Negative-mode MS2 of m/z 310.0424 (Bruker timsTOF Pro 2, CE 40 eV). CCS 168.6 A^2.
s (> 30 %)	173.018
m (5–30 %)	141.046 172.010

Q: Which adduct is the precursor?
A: [M-H]-
Q: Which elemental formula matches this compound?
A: C13H14ClN3O2S
Q: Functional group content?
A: alcohol, urea, pyridine, thiophene, aryl chloride
Q: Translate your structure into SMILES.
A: CC(CO)NC(=O)Nc1cccnc1-c1ccc(Cl)s1
